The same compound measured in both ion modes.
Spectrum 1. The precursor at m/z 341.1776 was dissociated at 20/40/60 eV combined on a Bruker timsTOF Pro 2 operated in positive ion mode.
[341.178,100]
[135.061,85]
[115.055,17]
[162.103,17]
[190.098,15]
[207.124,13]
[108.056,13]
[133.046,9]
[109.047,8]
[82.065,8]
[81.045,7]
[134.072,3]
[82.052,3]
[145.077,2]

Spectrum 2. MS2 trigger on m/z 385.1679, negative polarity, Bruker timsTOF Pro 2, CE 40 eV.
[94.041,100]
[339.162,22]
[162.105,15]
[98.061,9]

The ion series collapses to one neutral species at 340.1703 from 341.1776 as [M+H]+, 340.1697 from 385.1679 as [M+HCOO]-.
1. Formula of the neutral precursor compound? C19H21FN4O
2. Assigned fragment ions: from the [M+H]+ precursor, 207.124 C10H15N4O+, 190.098 C10H12N3O+, 162.103 C9H12N3+, 135.061 C9H8F+, 115.055 C9H7+
3. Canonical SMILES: C1CC(C(=O)NC2CCc3ccc(F)cc32)CCN1c1cnccn1
